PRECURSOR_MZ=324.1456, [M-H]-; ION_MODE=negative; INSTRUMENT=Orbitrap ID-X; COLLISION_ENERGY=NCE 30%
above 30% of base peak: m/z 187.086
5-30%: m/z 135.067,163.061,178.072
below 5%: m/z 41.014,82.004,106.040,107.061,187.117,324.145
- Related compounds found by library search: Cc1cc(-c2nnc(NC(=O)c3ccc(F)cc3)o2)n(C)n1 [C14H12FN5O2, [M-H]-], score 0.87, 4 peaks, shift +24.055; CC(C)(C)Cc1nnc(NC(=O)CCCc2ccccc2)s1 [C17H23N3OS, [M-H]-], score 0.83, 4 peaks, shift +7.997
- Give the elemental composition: C17H19N5O2
- Precursor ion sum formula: C17H18N5O2-
- Annotate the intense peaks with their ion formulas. 178.072 C7H8N5O-; 163.061 C7H7N4O-; 135.067 C6H7N4-
- Which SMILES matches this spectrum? Cc1cc(-c2nnc(NC(=O)Cc3ccc(C)c(C)c3)o2)n(C)n1
